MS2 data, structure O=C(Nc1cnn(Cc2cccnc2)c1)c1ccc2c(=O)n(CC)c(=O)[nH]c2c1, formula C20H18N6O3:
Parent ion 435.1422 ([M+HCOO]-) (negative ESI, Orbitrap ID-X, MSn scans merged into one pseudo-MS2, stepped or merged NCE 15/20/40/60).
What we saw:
41.998 8
75.024 8
108.020 6
188.059 25
189.066 13
199.062 6
226.049 5
275.093 19
296.078 12
297.086 10
361.105 7
389.137 100
